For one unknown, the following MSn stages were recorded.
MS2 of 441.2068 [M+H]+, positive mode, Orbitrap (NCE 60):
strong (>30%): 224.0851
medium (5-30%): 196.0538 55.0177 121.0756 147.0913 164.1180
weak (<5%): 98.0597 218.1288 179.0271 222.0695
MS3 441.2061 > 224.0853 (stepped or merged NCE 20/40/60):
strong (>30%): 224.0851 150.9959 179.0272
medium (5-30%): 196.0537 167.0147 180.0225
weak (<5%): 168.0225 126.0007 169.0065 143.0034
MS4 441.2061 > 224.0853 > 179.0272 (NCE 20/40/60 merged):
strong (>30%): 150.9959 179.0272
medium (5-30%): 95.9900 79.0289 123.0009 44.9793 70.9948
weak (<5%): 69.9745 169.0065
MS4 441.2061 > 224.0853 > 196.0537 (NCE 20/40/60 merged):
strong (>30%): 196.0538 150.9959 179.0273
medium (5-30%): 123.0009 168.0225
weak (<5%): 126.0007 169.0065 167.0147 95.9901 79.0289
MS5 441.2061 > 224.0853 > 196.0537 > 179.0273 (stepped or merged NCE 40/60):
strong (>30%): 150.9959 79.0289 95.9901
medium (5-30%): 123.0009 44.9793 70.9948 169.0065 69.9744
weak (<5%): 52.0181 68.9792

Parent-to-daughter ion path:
C22H29N6O2S+ -(C12H15N3O)-> C10H14N3OS+ -(C2H7N)-> C8H7N2OS+
C22H29N6O2S+ -(C12H15N3O)-> C10H14N3OS+ -(C2H4)-> C8H10N3OS+ -(H3N)-> C8H7N2OS+
Formula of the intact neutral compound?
C22H28N6O2S
Connectivity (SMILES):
CCN(CC)c1nc2ccsc2c(=O)n1CCC(=O)N1CCN(c2ccccn2)CC1
